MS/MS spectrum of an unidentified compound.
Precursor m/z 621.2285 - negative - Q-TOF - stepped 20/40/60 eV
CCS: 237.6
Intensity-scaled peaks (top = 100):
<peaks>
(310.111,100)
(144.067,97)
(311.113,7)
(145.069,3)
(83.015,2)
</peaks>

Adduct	[2M-H]-
Neutral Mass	311.1169
Precursor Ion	C30H35F2N2O10-
Fragments	144.067 C6H10NO3-
Formula	C15H18FNO5
Rdbe	7
Groups	carboxylic acid, amide, methoxy, benzene ring, morpholine, aryl fluoride
Smiles	C1(CC(=O)O)COCCN1C(=O)Cc1cc(F)ccc1OC
